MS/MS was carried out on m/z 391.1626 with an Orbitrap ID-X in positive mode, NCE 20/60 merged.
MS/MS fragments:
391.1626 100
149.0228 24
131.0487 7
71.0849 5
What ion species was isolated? [M+Na]+. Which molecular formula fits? C21H24N2O4. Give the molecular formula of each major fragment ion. 131.0487 C9H7O+. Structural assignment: CCOc1ccccc1C(=O)N(CN1CCCC1=O)c1ccccc1OC.
